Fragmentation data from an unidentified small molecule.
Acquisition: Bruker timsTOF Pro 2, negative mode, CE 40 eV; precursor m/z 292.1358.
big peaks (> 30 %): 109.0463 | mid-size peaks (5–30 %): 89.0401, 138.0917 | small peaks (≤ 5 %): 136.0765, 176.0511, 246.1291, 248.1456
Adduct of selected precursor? [M-H]-
Exact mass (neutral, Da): 293.1427
Parent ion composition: C16H19FNO3-
Label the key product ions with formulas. 138.0917 C8H12NO-; 109.0463 C7H6F-; 89.0401 C7H5-
Which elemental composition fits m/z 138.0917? C8H12NO-
From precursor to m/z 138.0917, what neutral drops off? C8H7FO2
Suggest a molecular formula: C16H20FNO3
In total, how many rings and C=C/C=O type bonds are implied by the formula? 7
Substructures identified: carboxylic acid; amide; benzene ring; piperidine; aryl fluoride
Candidate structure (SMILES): OC(=O)CCC1CCCN(C(=O)c2cc(C)cc(F)c2)C1
Which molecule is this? 3-[1-(3-fluoro-5-methylbenzoyl)piperidin-3-yl]propanoic acid
